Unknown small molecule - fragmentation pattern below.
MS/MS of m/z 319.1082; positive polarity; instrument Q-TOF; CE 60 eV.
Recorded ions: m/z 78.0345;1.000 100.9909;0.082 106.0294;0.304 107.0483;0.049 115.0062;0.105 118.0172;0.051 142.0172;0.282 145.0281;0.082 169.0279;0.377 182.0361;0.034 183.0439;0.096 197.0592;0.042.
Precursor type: [M+H]+. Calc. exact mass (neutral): 318.0996. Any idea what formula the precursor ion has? C14H16ClN6O+. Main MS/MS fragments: 169.0279 C6H6ClN4+; 106.0294 C6H4NO+; 78.0345 C5H4N+. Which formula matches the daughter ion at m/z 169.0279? C6H6ClN4+. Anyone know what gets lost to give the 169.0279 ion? C8H10N2O. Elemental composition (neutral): C14H15ClN6O. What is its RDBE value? 10. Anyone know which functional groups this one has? amide, aniline nitrogen, pyridine, pyrrolidine, pyrimidine, aryl chloride. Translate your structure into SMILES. Nc1ncnc(NC2CCN(C(=O)c3cccnc3)C2)c1Cl.
